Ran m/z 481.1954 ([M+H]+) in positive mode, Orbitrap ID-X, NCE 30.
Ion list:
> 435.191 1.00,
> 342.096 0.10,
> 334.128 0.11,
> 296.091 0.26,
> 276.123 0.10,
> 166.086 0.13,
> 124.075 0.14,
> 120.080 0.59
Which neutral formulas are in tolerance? C26H28N2O7 (-3.2 ppm), C21H40Cl2F2OS2 (+3.2 ppm), C14H34ClN6O8P (+3.5 ppm), C20H40ClF2O2PS2 (+3.6 ppm); 143 CHNOPSFCl formulas within 5 ppm
Which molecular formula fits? C26H28N2O7
Major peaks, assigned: 435.191 C25H27N2O5+, 296.091 C17H14NO4+, 166.086 C9H12NO2+, 124.075 C7H10NO+, 120.080 C8H10N+
Neutral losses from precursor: CH2O2 (formic acid (or H2O + CO)) to 435.191
Substructure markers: 120.080 = phenylalanine immonium
Identify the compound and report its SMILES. CC(=O)N1CCC2(CC1)CC(=O)c1ccc(OCC(=O)NC(Cc3ccccc3)C(=O)O)cc1O2
